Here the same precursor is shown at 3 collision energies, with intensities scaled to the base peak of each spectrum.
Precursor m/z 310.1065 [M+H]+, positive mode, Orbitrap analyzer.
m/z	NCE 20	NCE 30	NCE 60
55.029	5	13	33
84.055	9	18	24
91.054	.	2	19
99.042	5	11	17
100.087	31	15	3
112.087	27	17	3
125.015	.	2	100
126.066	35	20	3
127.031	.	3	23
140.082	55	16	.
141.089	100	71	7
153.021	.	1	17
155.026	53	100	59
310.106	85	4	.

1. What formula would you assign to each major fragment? 155.026 C8H8ClO+, 127.031 C7H8Cl+, 125.015 C7H6Cl+, 91.054 C7H7+
2. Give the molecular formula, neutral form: C13H16ClN5O2
3. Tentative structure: CCCn1nnnc1NC(=O)COc1ccc(Cl)cc1C
